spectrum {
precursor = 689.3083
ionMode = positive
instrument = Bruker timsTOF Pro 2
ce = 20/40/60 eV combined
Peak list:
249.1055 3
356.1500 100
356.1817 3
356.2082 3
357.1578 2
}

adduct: [2M+Na]+
formula: C16H20FN5O2
